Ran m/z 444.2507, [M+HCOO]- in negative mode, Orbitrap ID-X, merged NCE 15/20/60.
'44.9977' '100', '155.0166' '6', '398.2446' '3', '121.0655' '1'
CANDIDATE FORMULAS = C14H35FN7O3P (+0.5 ppm), C23H33N3O3 (+0.8 ppm), C15H37N5O5S (+2.4 ppm), C19H37F3NO2P (+2.7 ppm), C20H40ClF2NS (-3.3 ppm); 22 CHNOPSFCl formulas within 5 ppm
FORMULA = C23H33N3O3
RDBE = 9
SMILES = COc1cccc(CC(NC(=O)C2CCCN(C(=O)N3CCCC3)C2)C2CC2)c1
